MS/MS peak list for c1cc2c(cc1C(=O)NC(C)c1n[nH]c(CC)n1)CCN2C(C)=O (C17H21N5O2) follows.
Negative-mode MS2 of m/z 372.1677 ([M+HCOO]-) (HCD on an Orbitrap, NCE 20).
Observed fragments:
+++ [>30%]:
326.1617
++ [5-30%]:
122.0718; 203.0820
